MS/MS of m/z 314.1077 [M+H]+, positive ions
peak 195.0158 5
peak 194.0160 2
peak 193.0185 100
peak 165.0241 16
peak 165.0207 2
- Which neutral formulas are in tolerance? C15H15N5OS (+2.2 ppm), C7H14ClF2N9O (+8.4 ppm), C11H18ClF6N (-8.9 ppm); 47 CHNOPSFCl formulas within 10 ppm
- Identify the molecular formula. C15H15N5OS
- Which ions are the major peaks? 193.0185 C7H5N4OS+, 165.0241 C6H5N4S+
- Rings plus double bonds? 11
- Structure, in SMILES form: Cc1ccc(NC(=O)CSc2ncc(C#N)c(N)n2)cc1C
- Name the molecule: 2-[(4-amino-5-cyanopyrimidin-2-yl)sulfanyl]-N-(3,4-dimethylphenyl)acetamide
- Instrument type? Bruker timsTOF Pro 2
- CE: 20 eV
- Collision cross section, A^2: 178.0
